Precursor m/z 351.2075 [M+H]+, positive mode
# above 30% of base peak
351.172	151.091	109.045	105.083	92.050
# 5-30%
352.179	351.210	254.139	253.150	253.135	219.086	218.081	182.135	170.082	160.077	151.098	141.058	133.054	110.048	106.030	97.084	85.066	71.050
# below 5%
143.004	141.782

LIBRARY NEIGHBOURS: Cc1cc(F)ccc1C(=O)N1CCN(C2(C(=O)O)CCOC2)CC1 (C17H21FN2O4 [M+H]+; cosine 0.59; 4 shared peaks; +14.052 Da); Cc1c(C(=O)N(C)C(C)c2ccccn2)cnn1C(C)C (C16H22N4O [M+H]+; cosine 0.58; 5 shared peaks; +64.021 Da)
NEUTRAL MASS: 350.2006
CANDIDATE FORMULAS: C19H27FN2O3 (-1.0 ppm), C12H27FN8OS (-3.0 ppm), C15H23FN8O (+6.7 ppm), C19H30N2O2S (-7.4 ppm); 33 CHNOPSFCl formulas within 10 ppm
FORMULA: C19H27FN2O3
PRECURSOR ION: C19H28FN2O3+
FRAGMENTS: 253.135 C13H18FN2O2+, 182.135 C11H17FN+, 170.082 C8H12NO3+, 151.098 C9H13NO+, 151.091 C10H12F+, 109.045 C7H6F+, 85.066 C5H9O+, 71.050 C4H7O+
SMILES: CC(C)C(c1ccc(F)cc1)N(C)C(=O)CN1CCCCC(O)C1=O
NAME: N-[1-(4-fluorophenyl)-2-methylpropyl]-2-(3-hydroxy-2-oxoazepan-1-yl)-N-methylacetamide
INSTRUMENT: Bruker timsTOF Pro 2
COLLISION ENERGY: 20/40/60 eV combined
CCS: 194.6
